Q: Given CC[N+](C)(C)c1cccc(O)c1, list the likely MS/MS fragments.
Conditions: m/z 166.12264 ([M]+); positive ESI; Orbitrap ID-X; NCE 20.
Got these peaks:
big peaks [>30%]	166.12265
mid-size peaks [5-30%]	137.08347	138.09131
